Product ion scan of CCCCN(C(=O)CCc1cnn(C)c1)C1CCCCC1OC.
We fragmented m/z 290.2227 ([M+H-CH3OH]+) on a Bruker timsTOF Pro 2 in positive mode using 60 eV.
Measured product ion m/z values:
+++ (30-100%): 95.0619 [C5H7N2+]. ++ (5-30%): 81.0716 [C6H9+] / 154.1609 [C10H20N+].
